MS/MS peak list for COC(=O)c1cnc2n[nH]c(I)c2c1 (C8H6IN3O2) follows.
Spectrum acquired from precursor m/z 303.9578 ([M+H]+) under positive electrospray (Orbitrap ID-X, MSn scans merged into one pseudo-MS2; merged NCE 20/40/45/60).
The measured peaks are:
s (over 30%):
64.0180	91.0289	118.0398 [C6H4N3+]	146.0346 [C7H4N3O+]	303.9577 [C8H7IN3O2+]
m (5 to 30%):
52.0181	66.0337	81.0446	82.0286	118.0286	176.0454 [C8H6N3O2+]	177.0531 [C8H7N3O2+]
w (up to 5%):
40.0182	63.0228	67.0177	67.0289	103.0290 [C6H3N2+]	148.0504 [C7H6N3O+]
